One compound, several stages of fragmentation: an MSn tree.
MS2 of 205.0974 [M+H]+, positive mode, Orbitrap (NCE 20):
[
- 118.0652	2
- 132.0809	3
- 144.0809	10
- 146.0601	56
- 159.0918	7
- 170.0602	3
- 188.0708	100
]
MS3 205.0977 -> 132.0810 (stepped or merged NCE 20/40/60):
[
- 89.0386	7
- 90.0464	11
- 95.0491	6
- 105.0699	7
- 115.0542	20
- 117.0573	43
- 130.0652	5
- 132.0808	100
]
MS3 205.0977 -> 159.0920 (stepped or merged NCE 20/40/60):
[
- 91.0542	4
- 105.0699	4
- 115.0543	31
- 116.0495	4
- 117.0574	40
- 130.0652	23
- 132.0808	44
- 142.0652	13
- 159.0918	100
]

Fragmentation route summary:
C11H13N2O2+ -(C2H3NO2)-> C9H10N+
C11H13N2O2+ -(CH2O2)-> C10H11N2+
Question: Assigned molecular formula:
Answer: C11H12N2O2
Question: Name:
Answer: tryptophan
Question: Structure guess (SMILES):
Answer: NC(Cc1c[nH]c2ccccc12)C(=O)O
Question: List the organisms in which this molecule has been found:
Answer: Atractylodes lancea, Solanum lycopersicum and 30 more
